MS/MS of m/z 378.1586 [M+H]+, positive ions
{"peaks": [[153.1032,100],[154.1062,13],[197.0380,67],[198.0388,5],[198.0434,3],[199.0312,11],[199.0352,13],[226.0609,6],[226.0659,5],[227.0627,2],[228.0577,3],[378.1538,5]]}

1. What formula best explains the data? C19H24ClN3O3
2. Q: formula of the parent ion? C19H25ClN3O3+
3. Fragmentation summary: 153.1032 C8H13N2O+
4. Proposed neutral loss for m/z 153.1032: C11H12ClNO2
5. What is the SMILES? n1cc(C2OCCC2CNCc2cc(Cl)c3c(c2)OCCCO3)cn1C
6. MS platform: Bruker timsTOF Pro 2
7. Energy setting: 20 eV
8. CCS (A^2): 267.4
